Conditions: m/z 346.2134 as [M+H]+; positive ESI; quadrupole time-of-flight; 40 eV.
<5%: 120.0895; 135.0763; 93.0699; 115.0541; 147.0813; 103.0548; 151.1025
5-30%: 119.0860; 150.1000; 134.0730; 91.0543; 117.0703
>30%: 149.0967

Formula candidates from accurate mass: C19H27N3O3 (+2.6 ppm), C17H29F2N3S (+3.2 ppm), C19H30ClF2N (+7.6 ppm), C16H29ClFN5 (-9.9 ppm); 27 CHNOPSFCl formulas within 10 ppm. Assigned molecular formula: C19H27N3O3. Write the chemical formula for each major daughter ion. 149.0967 C10H13O+, 134.0730 C7H8N3+, 119.0860 C9H11+, 117.0703 C9H9+, 91.0543 C7H7+. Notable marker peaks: 91.0543 = benzyl/tropylium. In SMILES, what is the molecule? CCc1cc(OC)ccc1CN1CC(N2CC(C(=O)NC)CC2=O)C1.
